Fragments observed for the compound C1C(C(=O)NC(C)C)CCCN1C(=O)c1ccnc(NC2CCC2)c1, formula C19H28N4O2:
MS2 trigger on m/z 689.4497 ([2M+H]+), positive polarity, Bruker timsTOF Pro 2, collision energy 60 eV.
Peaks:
S, above 30% of base peak:
345.228 [C19H29N4O2+]
M, 5-30%:
121.039 [C6H5N2O+] / 175.087 [C10H11N2O+] / 204.112 [C11H14N3O+] / 231.125 [C12H15N4O+] / 232.112 / 286.156 [C16H20N3O2+] / 291.183 [C15H23N4O2+]
W, below 5%:
111.091 [C6H11N2+] / 153.138 [C9H17N2+] / 258.163
CCS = 270.5
